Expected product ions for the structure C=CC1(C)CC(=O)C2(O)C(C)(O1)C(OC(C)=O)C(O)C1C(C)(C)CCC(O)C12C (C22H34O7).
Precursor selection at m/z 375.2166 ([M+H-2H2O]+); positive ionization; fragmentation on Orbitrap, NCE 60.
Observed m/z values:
dominant [>30%]	67.0541 [C5H7+]; 83.0489 [C5H7O+]; 95.0490 [C6H7O+]
intermediate [5-30%]	43.0178 [C2H3O+]; 55.0542 [C4H7+]; 65.0385 [C5H5+]; 95.0855 [C7H11+]; 105.0697 [C8H9+]; 119.0854 [C9H11+]; 121.1015 [C9H13+]; 131.0853 [C10H11+]; 133.1012 [C10H13+]; 145.1010 [C11H13+]; 158.1096 [C12H14+]; 173.1328; 177.1280 [C12H17O+]; 191.1434 [C13H19O+]; 201.1275 [C14H17O+]
